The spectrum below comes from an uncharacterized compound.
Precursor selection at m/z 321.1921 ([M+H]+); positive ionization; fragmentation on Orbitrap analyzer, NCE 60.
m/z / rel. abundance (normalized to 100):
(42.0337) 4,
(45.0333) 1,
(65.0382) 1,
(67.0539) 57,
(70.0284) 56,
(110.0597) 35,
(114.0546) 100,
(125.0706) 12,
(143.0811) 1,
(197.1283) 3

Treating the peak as [M+H]+ leaves a neutral of 321.1921 - 1.0073 = 320.1848 Da.
Against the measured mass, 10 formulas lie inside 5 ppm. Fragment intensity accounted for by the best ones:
C16H24N4O3 -0.1 ppm, 100%
C9H24N10OS -2.2 ppm, 63%
C10H25N8O2P +3.2 ppm, 100%
C13H25FN4O4 -3.6 ppm, 100%
C9H21FN10O2 +4.8 ppm, 100%
Rather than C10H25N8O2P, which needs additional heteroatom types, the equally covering C16H24N4O3 is selected (-0.1 ppm, RDBE 7).
Key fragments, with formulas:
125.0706 C6H9N2O+, loss of C10H16N2O2
114.0546 C5H8NO2+, loss of C11H17N3O
110.0597 C6H8NO+, loss of C10H17N3O2
70.0284 C3H4NO+, loss of C13H21N3O2
67.0539 C5H7+, loss of C11H18N4O3
Explained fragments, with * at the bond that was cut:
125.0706 *Oc1ncc(CC)cn1
114.0546 *C(=O)N1CCOCC1
110.0597 *C(=O)N1CCC(*)CC1
Pretty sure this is CCc1cnc(OC2CCN(C(=O)N3CCOCC3)CC2)nc1 - formula checks out as C16H24N4O3.
